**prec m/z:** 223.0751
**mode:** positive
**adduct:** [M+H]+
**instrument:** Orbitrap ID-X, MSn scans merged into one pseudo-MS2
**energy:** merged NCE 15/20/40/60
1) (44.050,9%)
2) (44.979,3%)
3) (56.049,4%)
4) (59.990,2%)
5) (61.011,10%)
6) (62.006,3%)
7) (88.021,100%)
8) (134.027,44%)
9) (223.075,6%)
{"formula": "C7H14N2O4S", "fragments": "134.027 C4H8NO2S+, 88.021 C3H6NS+, 61.011 C2H5S+, 56.049 C3H6N+, 44.050 C2H6N+", "name": "L-cystathionine", "smiles": "NC(CCSCC(N)C(=O)O)C(=O)O", "reported_from": "Caenorhabditis elegans, Spinacia oleracea and 1 more"}
